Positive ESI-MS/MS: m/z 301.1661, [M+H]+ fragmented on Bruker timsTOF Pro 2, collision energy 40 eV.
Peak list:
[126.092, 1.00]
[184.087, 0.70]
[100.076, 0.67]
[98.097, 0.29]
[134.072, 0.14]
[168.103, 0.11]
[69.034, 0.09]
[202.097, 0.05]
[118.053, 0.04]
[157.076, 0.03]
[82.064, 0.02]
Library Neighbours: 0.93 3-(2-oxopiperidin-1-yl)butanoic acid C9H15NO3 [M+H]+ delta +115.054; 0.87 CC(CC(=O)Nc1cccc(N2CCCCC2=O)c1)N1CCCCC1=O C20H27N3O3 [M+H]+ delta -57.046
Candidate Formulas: C8H22ClFN8O (-0.3 ppm), C16H20N4O2 (+0.7 ppm), C8H24N6O4S (+2.8 ppm), C14H25N2O3P (-4.8 ppm); 27 CHNOPSFCl formulas within 10 ppm
Formula: C16H20N4O2
Fragments: 202.097 C11H12N3O+, 184.087 C11H10N3+, 168.103 C9H14NO2+, 134.072 C7H8N3+, 126.092 C7H12NO+, 100.076 C5H10NO+, 98.097 C6H12N+, 69.034 C4H5O+
Rdbe: 9
Smiles: C1CCN(C(C)CC(=O)Nc2cccc3[nH]cnc23)C(=O)C1
